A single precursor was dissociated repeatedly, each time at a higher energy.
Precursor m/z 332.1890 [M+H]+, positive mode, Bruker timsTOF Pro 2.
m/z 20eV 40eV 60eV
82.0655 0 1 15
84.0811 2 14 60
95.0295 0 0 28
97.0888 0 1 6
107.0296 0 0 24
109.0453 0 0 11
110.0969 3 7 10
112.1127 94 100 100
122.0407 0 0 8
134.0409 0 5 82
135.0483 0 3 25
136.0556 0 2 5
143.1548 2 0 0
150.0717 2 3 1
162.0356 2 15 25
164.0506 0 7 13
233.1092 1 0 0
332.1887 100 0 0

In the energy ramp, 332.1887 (C17H23FN5O+) starts as the base peak and 112.1127 (C7H14N+) ends as it.
Main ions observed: 112.1127 C7H14N+; 109.0453 C7H6F+; 95.0295 C6H4F+; 84.0811 C5H10N+; 82.0655 C5H8N+. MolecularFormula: C17H22FN5O. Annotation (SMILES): CCN1CCC(N(C)C(=O)c2cn(-c3ccc(F)cc3)nn2)CC1.
